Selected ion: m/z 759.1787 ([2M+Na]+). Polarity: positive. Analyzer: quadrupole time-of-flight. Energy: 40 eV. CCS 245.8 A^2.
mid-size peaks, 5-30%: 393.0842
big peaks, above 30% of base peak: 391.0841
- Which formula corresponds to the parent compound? C18H16N4O3S
